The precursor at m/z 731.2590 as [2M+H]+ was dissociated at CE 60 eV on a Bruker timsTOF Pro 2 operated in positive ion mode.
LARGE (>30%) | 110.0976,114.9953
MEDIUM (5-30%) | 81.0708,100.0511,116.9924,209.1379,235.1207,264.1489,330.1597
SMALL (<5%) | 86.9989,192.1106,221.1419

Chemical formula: C16H20ClN5O3. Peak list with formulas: 114.9953 C5H4ClO+; 110.0976 C7H12N+; 100.0511 C3H6N3O+; 86.9989 C4H4Cl+; 81.0708 C6H9+. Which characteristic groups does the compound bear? urea, pyrrolidine, furan, aryl chloride. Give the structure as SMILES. Cn1c(C2C(C3CC3)CCN2C(=O)NCc2ccc(Cl)o2)n[nH]c1=O.
